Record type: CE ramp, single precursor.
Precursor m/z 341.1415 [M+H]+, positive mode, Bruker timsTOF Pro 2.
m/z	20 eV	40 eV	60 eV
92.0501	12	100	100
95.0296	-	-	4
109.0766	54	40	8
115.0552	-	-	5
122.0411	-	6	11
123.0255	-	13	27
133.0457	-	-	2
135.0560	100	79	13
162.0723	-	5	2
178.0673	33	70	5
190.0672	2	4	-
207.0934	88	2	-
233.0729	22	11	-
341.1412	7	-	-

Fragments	233.0729 C12H10FN2O2+; 207.0934 C11H12FN2O+; 178.0673 C10H9FNO+
Formula	C18H17FN4O2
Smiles	O=C(NCCc1coc(-c2ccc(F)cc2)n1)NCc1ccccn1
